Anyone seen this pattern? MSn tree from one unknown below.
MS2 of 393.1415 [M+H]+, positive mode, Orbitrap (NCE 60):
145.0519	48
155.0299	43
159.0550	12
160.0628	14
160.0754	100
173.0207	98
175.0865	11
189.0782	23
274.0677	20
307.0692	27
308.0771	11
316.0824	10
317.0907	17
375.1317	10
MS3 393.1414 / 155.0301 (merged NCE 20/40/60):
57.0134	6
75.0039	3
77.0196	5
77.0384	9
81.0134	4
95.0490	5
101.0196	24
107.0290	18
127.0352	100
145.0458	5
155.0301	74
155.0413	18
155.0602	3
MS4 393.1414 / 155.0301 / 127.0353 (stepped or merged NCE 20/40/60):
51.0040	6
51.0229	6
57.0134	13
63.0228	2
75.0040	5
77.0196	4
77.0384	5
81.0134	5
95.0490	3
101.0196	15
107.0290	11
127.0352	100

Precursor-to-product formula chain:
C20H20F3N2O3+, minus C12H15FN2O2 gives C8H5F2O+, minus CO gives C7H5F2+
formula	C20H19F3N2O3
smiles	COc1ccc(NC(=O)c2cccc(C(F)(F)F)c2)cc1N1CCCCC1=O
name	N-[4-methoxy-3-(2-oxopiperidin-1-yl)phenyl]-3-(trifluoromethyl)benzamide
